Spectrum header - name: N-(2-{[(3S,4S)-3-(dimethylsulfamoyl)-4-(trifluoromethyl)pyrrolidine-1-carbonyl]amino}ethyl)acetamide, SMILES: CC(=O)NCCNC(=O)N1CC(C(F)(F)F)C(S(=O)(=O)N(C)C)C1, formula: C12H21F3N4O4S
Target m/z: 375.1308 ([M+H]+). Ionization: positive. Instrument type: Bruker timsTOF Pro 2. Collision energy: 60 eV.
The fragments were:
{138.053, 100} C5H7F3N+, {87.056, 82} C3H7N2O+,
{98.040, 29}, {202.015, 27} C5H7F3NO2S+,
{139.087, 21}, {166.084, 13},
{91.036, 11} C4H5F2+, {86.060, 7} C4H8NO+,
{109.026, 6} C4H4F3+, {118.047, 5} C5H6F2N+,
{82.065, 5}, {136.038, 3} C5H5F3N+,
{116.031, 2} C5H4F2N+, {207.074, 2} C8H10F3N2O+
